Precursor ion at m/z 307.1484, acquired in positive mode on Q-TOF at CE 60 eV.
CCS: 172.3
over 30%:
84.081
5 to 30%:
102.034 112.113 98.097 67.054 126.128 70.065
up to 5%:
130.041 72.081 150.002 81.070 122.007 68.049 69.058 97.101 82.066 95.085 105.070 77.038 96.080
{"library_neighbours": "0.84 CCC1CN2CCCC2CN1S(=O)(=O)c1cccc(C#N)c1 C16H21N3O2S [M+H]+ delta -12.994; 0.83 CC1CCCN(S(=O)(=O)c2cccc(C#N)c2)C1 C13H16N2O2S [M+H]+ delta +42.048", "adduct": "[M+H]+", "formula": "C16H22N2O2S", "precursor_ion": "C16H23N2O2S+", "fragments": "126.128 C8H16N+; 112.113 C7H14N+; 102.034 C7H4N+; 98.097 C6H12N+; 84.081 C5H10N+; 70.065 C4H8N+; 67.054 C5H7+", "rdbe": "7", "groups": "sulfone, tertiary amine, nitrile, benzene ring, pyrrolidine", "smiles": "CCC1CCC(C)N1CCS(=O)(=O)c1ccc(C#N)cc1"}
